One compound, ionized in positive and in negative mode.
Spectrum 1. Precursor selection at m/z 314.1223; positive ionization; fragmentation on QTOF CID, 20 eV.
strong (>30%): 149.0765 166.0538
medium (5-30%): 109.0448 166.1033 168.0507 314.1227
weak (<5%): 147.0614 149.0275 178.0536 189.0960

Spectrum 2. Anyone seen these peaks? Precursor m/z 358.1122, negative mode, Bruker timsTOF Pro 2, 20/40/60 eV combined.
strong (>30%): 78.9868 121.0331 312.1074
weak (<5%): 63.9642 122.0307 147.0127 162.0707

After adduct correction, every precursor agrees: 313.1150 from 314.1223 as [M+H]+, 313.1140 from 358.1122 as [M+HCOO]-.
Formula: C15H20FNO3S
Fragments: from the [M+HCOO]- precursor, 312.1074 C15H19FNO3S-, 121.0331 C4H9O2S-, 78.9868 CH3O2S-, 63.9642 O2S-
Smiles: CCCS(=O)(=O)CC(=O)NCC1(c2cccc(F)c2)CC1
